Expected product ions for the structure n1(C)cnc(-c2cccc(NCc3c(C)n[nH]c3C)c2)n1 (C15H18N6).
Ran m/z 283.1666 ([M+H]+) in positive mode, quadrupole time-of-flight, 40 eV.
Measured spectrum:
0-5% at m/z 97.0768.
5-30% at m/z 187.0981, 134.0717, 119.0607, 82.0656, 68.0500.
30-100% at m/z 175.0981, 109.0765.
CCS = 163.3
